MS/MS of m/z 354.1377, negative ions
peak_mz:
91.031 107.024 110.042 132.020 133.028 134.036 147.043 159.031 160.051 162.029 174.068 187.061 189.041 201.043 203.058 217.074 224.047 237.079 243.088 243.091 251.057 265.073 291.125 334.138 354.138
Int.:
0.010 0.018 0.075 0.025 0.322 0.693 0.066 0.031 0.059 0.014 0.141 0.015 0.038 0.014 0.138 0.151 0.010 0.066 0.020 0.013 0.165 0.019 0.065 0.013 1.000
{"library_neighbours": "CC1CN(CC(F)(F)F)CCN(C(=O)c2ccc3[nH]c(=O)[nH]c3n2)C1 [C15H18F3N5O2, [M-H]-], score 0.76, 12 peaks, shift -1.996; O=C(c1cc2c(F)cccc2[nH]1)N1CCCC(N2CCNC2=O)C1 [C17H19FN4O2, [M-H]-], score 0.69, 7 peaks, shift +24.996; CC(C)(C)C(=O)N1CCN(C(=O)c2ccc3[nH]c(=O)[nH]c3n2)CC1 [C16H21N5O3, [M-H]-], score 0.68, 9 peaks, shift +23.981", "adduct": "[M-H]-", "formula": "C18H18FN5O2", "precursor_ion": "C18H17FN5O2-", "rdbe": "12", "smiles": "CC1CN(C(=O)c2ccc3[nH]c(=O)[nH]c3n2)CCN1c1ccccc1F", "name": "5-[4-(2-fluorophenyl)-3-methylpiperazine-1-carbonyl]-1H,2H,3H-imidazo[4,5-b]pyridin-2-one", "instrument": "Bruker timsTOF Pro 2", "collision_energy": "40 eV", "ccs": "190.2"}
